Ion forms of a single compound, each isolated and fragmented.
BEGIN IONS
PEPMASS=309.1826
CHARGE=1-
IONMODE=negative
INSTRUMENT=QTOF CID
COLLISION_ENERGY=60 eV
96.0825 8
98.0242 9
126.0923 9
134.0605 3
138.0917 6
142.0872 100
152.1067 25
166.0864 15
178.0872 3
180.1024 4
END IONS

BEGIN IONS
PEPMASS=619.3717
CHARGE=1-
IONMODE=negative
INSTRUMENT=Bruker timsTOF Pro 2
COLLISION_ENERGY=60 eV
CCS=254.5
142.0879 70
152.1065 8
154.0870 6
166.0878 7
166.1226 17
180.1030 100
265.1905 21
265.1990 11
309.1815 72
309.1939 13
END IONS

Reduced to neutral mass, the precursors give 310.1899 from 309.1826 as [M-H]-; 310.1895 from 619.3717 as [2M-H]-.
Molecular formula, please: C16H26N2O4. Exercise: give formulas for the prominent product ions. from the [M-H]- precursor, 166.0864 C9H12NO2-, 152.1067 C9H14NO-, 142.0872 C7H12NO2-, 126.0923 C7H12NO-, 98.0242 C4H4NO2-. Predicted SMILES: CC(C)CN1CC(C(=O)NC2(C(=O)O)CCCCC2)CC1=O. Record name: 1-[1-(2-methylpropyl)-5-oxopyrrolidine-3-amido]cyclohexane-1-carboxylic acid.
